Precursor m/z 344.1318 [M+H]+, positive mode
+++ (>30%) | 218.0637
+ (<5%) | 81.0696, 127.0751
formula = C19H21NO3S
precursor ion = C19H22NO3S+
rdbe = 10
smiles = CC1CC(C(=O)N=S(=O)(c2ccccc2)c2ccccc2)CCO1
instrument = Orbitrap ID-X
collision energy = 20% (normalized)
